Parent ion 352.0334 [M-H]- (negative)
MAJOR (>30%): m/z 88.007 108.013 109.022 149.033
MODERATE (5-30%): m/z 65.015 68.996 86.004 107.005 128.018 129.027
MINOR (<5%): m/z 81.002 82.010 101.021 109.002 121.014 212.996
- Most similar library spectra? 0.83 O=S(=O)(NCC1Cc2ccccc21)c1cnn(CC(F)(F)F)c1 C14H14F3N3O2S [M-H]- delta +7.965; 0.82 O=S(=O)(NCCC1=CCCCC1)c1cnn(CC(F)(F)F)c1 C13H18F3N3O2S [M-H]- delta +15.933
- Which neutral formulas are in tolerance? C10H10F3N5O4S (+0.3 ppm), C16H11N5OS2 (+0.5 ppm), C13H18ClFNO3PS (-3.1 ppm); 124 CHNOPSFCl formulas within 10 ppm
- Which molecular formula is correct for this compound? C10H10F3N5O4S
- Assigned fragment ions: 212.996 C5H4F3N2O2S-, 149.033 C5H4F3N2-, 129.027 C5H3F2N2-, 107.005 C5FN2-, 68.996 CF3-, 65.015 C3HN2-
- Present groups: carboxylic acid, sulfonamide, pyrazole, trifluoromethyl
- Deduced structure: Cn1ncc(NS(=O)(=O)c2cnn(CC(F)(F)F)c2)c1C(=O)O
- Instrument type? Bruker timsTOF Pro 2
- Energy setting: 60 eV
- Collision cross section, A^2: 161.3
